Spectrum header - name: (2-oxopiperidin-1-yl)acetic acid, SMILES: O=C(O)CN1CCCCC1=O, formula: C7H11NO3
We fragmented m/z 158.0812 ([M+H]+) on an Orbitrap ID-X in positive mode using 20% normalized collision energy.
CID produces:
strong (>30%): 80.0243 112.0755 [C6H10NO+]
medium (5-30%): 84.0805 [C5H10N+] 140.0706 [C7H10NO2+] 158.0812 [C7H12NO3+]
